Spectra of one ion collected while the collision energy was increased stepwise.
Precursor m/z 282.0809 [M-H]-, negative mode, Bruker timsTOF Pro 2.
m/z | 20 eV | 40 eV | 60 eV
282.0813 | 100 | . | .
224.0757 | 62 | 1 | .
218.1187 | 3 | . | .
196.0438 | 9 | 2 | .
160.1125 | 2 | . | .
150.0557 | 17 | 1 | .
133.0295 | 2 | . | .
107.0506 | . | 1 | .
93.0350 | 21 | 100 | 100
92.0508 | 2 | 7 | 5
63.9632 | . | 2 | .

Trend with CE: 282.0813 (C13H16NO4S-) dominant early, 93.0350 (C6H5O-) dominant late.
fragments	224.0757 C11H14NO2S-; 150.0557 C8H8NO2-; 93.0350 C6H5O-
formula	C13H17NO4S
smiles	O=C(COc1ccccc1)NC1CCS(=O)(=O)CC1
